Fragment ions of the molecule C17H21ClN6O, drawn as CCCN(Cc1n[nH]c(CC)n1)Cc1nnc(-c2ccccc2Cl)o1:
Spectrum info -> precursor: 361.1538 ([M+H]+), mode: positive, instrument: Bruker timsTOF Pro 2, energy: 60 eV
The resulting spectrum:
# DOMINANT
110.0719 [C5H8N3+]
# INTERMEDIATE
181.1452 [C9H17N4+], 153.1142 [C7H13N4+], 139.0986 [C6H11N4+], 138.9962
# MINOR
150.1031 [C8H12N3+], 128.0822, 84.0813 [C5H10N+], 72.0821 [C4H10N+]
